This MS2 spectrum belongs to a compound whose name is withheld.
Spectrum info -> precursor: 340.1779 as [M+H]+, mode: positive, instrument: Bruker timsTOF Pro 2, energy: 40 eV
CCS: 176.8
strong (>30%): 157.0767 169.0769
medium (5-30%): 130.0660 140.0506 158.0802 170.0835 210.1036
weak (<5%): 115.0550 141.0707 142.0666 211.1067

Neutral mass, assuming [M+H]+: 340.1779 - 1.0073 = 339.1706 Da.
Formula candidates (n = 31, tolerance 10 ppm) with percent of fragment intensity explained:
C9H23FN9O2P +2.9 ppm, 87%
C18H21N5O2 +3.2 ppm, 95%
C10H25N7O4S +5.2 ppm, 86%
C13H19F2N9 -7.4 ppm, 90%
C23H21N3 -8.6 ppm, 90%
C18H21N5O2 is favoured by the fragmentation data (+3.2 ppm; RDBE 11).
Given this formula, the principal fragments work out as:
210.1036 C13H12N3+, loss of C5H10N2O2
169.0769 C11H9N2+, loss of C7H13N3O2
157.0767 C10H9N2+, loss of C8H13N3O2
142.0666 C10H8N+, loss of C8H14N4O2
140.0506 C10H6N+, loss of C8H16N4O2
Possible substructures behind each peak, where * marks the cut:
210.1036 *Cc1cn(CCC#N)nc1-c1ccccc1
The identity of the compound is C(N)(=O)C1CN(Cc2cn(CCC#N)nc2-c2ccccc2)CCO1, formula C18H21N5O2.
